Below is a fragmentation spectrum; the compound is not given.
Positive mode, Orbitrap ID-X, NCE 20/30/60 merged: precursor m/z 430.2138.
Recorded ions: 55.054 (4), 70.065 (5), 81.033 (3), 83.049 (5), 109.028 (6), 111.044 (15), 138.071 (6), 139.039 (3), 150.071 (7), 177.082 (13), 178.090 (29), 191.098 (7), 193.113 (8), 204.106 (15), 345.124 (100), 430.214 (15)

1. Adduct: [M+H]+
2. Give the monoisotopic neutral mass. 429.2064
3. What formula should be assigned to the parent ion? C23H29FN3O4+
4. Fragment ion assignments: 345.124 C18H18FN2O4+, 193.113 C11H14FN2+, 191.098 C11H12FN2+, 178.090 C10H11FN2+, 177.082 C10H10FN2+, 150.071 C9H9FN+, 138.071 C8H9FN+, 111.044 C6H7O2+
5. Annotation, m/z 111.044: C6H7O2+
6. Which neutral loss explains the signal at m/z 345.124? C5H11N
7. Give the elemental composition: C23H28FN3O4
8. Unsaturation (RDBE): 11
9. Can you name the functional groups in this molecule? amide; tertiary amine; aniline nitrogen; benzene ring; piperazine; aryl fluoride
10. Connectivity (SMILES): O=C(COc1coc(CN2CCN(c3ccccc3F)CC2)cc1=O)NC1CCCC1
